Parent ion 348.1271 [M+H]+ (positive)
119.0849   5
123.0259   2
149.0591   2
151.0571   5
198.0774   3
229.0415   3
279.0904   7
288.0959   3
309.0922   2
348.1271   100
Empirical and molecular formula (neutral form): C19H17N5S. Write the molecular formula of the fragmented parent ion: C19H18N5S+. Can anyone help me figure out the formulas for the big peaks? 229.0415 C10H7N5S+, 198.0774 C10H8N5+, 151.0571 C9H11S+, 119.0849 C9H11+. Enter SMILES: Cc1ccc(C)c(CSc2ccc3nnc(-c4cccnc4)n3n2)c1. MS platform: Orbitrap ID-X. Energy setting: NCE 20%.
